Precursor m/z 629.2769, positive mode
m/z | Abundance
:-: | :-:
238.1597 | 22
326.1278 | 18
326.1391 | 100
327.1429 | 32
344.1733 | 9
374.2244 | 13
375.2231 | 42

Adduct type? [2M+Na]+. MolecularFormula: C13H17N7O2. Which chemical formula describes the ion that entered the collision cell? C26H34N14NaO4+. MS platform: Bruker timsTOF Pro 2. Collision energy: 20 eV. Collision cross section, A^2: 240.6.
